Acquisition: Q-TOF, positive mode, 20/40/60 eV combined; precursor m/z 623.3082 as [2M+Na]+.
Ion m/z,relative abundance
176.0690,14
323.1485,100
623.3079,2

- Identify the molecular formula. C16H20N4O2
- What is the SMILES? CCC(C(=O)Nc1ccc2c(C)n[nH]c2c1)N1CCCC1=O
